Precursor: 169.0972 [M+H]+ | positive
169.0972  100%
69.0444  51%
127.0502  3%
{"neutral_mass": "168.0899", "formula": "C8H12N2O2", "fragments": "69.0444 C3H5N2+", "smiles": "CC(C)C(C(=O)O)n1ccnc1", "instrument": "Orbitrap ID-X", "collision_energy": "NCE 20%"}
